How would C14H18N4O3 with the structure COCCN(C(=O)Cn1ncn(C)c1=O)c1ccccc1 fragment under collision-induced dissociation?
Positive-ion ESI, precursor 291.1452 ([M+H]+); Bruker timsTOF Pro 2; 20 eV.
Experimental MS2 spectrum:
**s (30-100%)** 112.051 / 148.076 / 259.119
**m (5-30%)** 120.081 / 140.046 / 152.108 / 164.108 / 291.146
**w (0-5%)** 132.081
CCS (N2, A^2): 164.4
